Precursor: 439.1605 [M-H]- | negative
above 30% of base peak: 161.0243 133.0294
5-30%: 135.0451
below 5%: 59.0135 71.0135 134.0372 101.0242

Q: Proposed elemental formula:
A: C21H28O10
Q: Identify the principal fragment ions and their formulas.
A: 161.0243 C9H5O3-, 135.0451 C8H7O2-, 133.0294 C8H5O2-, 59.0135 C2H3O2-
Q: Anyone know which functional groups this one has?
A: ester, phenol, alcohol, glycoside, benzene ring
Q: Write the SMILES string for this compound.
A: Oc1cc(C=CC(=O)OC2C(OC3CCCCC3O)OC(CO)C(O)C2O)ccc1O
Q: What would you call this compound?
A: Grandidentoside
Q: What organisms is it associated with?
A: Populus grandidentata
Q: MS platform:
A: Orbitrap ID-X
Q: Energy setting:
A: 60% (normalized)
